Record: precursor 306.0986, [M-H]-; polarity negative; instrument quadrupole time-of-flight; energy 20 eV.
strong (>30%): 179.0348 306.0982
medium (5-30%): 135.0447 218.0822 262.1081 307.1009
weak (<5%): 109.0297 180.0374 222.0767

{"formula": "C15H17NO6", "smiles": "O=C(O)CC1CN(C(=O)c2cccc3c2OCCO3)CCO1"}
